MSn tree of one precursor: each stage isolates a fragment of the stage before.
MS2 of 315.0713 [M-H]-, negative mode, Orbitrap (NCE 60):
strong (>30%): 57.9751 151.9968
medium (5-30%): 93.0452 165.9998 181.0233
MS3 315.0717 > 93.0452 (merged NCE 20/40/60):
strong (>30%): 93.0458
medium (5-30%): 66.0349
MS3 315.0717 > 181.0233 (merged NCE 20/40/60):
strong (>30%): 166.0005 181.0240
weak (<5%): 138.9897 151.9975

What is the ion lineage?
C15H12FN4OS- -(C10H7FN2OS)-> C5H5N2-
C15H12FN4OS- -(C7H6N2O)-> C8H6FN2S-
1. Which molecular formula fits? C15H13FN4OS
2. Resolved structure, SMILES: c1(NC(=O)CN(C)c2nc3c(F)cccc3s2)cccnc1
